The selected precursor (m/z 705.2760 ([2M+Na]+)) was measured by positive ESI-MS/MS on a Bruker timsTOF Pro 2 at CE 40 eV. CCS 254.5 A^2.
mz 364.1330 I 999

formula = C20H20FNO3
